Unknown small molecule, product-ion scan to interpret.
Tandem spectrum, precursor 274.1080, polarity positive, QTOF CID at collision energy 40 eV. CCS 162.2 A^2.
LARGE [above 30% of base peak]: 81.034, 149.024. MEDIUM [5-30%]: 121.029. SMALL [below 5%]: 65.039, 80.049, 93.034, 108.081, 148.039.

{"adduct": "[M+H]+", "neutral_mass": "273.1001", "precursor_ion": "C15H16NO4+", "fragments": "149.024 C8H5O3+; 148.039 C8H6NO2+; 121.029 C7H5O2+; 81.034 C5H5O+", "formula": "C15H15NO4", "rdbe": "9", "groups": "carboxylic acid, amide, benzene ring, furan", "smiles": "CCN(Cc1ccoc1)C(=O)c1cccc(C(=O)O)c1"}
